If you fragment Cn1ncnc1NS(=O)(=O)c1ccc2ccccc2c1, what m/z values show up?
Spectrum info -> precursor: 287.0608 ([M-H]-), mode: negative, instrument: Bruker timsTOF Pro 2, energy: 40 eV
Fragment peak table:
large, > 30 %: 231.0239, 167.0618, 143.0504, 127.0559 [C10H7-], 97.0525 [C3H5N4-], 96.0447
medium, 5–30 %: 207.0676, 95.0367 [C3H3N4-]
Collision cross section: 165.4
